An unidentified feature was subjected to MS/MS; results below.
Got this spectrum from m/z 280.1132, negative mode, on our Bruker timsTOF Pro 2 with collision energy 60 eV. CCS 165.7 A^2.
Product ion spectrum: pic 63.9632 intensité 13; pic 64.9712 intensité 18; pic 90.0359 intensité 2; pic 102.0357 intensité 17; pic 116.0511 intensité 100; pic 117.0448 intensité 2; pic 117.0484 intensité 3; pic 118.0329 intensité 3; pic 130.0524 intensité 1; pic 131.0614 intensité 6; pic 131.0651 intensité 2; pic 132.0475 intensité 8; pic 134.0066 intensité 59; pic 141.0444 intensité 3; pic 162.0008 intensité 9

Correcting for [M-H]-, the parent compound comes out at 280.1132 + 1.0073 = 281.1205 Da.
Accurate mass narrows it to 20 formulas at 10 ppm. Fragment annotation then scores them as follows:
C10H20FN3O3S -1.7 ppm, 67%
C13H19N3O2S +2.4 ppm, 100%
C12H21ClFNO3 +3.8 ppm, 57%
C10H17F2N3O4 +6.3 ppm, 79%
C15H17F2NO2 -8.0 ppm, 79%
Under C13H19N3O2S, m/z 64.9712 reads as HO2S-; under C10H17F2N3O4 it has no valid formula.
Most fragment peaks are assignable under C13H19N3O2S, so it is kept (+2.4 ppm, RDBE 6).
Breaking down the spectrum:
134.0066 C7H4NS-, loss of C6H14N2O2
116.0511 C8H6N-, loss of C5H12N2O2S
102.0357 C7H4N-, loss of C6H14N2O2S
64.9712 HO2S-, loss of C13H17N3
63.9632 O2S-, loss of C13H18N3
Likely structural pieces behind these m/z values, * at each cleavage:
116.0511 *c1cc(C#N)ccc1C
102.0357 *c1ccc(C#N)cc1*
Output: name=N-(2-aminopentyl)-5-cyano-2-methylbenzene-1-sulfonamide; formula=C13H19N3O2S; smiles=CCCC(N)CNS(=O)(=O)c1cc(C#N)ccc1C
